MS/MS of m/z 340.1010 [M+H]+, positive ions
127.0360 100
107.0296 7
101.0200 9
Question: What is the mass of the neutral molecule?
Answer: 339.0932
Question: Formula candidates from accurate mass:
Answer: C17H11F2N5O (+1.6 ppm), C8H20ClF2N5O3S (-1.8 ppm), C17H14FN5S (-4.9 ppm); 74 CHNOPSFCl formulas within 10 ppm
Question: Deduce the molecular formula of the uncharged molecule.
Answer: C17H11F2N5O
Question: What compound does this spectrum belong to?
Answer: 3-[(2,4-difluorophenyl)methyl]-7-phenyl-3H,4H,7H-pyrazolo[3,4-d][1,2,3]triazin-4-one
Question: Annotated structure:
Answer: O=c1c2cnn(-c3ccccc3)c2nnn1Cc1ccc(F)cc1F
Question: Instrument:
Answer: Bruker timsTOF Pro 2
Question: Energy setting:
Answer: 60 eV
Question: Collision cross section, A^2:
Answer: 174.1
